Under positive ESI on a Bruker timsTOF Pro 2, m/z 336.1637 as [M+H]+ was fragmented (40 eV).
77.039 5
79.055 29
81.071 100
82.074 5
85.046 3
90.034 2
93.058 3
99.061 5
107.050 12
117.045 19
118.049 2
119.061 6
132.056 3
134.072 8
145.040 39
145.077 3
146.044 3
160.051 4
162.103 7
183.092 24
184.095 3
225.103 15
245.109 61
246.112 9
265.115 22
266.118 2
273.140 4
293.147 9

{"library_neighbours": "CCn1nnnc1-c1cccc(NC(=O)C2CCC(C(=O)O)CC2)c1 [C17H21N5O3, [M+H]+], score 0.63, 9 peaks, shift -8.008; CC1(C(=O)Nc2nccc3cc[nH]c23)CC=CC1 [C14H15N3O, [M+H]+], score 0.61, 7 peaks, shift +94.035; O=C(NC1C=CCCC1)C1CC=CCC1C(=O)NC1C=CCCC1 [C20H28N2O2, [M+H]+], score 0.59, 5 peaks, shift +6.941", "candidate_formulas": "C16H19F2N5O (+2.0 ppm), C16H27F2NS2 (+3.4 ppm), C10H21F4N5O3 (-4.9 ppm), C13H26ClN5OS (+5.3 ppm), C15H27Cl2N3O (+9.9 ppm); 34 CHNOPSFCl formulas within 10 ppm", "formula": "C16H19F2N5O", "fragments": "107.050 C7H7O+; 99.061 C6H8F+; 81.071 C6H9+", "groups": "amide; benzene ring", "smiles": "CCn1nnnc1-c1cccc(NC(=O)CC2CCCC2(F)F)c1"}
